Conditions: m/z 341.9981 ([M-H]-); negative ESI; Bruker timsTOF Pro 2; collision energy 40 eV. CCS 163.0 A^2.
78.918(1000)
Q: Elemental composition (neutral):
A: C13H14BrNO5
Q: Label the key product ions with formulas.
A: 78.918 Br-
Q: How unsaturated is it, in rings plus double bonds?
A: 7
Q: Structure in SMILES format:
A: COc1ccc(Br)c(C(=O)N2CCOC(C(=O)O)C2)c1
Q: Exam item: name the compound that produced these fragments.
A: 4-(2-bromo-5-methoxybenzoyl)morpholine-2-carboxylic acid
